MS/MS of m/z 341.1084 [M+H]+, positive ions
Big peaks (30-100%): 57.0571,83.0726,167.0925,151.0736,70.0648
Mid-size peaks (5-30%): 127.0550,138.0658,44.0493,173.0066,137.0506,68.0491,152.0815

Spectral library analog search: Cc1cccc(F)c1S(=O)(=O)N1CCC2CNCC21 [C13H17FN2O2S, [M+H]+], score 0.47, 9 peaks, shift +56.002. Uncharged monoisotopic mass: 340.1005. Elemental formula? C14H17FN4O3S. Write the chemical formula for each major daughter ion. 167.0925 C7H11N4O+, 151.0736 C7H9N3O+, 83.0726 C5H9N+, 70.0648 C4H8N+, 57.0571 C3H7N+. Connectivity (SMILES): Cc1cc(F)cc(S(=O)(=O)N2CCCC(c3n[nH]c(=O)[nH]3)C2)c1. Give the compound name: 5-[1-(3-fluoro-5-methylbenzenesulfonyl)piperidin-3-yl]-2,3-dihydro-1H-1,2,4-triazol-3-one. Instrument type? Orbitrap ID-X. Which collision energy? NCE 45.
